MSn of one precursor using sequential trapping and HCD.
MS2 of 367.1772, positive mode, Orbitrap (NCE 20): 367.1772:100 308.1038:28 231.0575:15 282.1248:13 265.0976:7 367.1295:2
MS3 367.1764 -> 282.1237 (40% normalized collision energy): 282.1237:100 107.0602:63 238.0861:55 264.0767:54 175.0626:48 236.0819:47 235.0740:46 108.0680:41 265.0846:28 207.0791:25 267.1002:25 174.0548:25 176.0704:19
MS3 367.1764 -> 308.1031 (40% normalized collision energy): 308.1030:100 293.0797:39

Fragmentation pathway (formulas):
C20H23N4O3+ -(C4H7NO)-> C16H16N3O2+
C20H23N4O3+ -(C3H9N)-> C17H14N3O3+
adduct	[M+H]+
formula	C20H22N4O3
class	Benzodiazines
smiles	CCCNC(=O)N1N=C(c2ccc(N)cc2)c2cc3c(cc2C1C)OCO3
